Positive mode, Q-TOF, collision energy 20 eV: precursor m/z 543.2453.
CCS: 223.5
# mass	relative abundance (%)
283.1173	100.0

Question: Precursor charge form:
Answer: [2M+Na]+
Question: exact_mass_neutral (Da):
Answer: 260.1273
Question: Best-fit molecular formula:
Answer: C13H16N4O2
Question: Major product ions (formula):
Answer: 283.1173 C13H16N4NaO2+
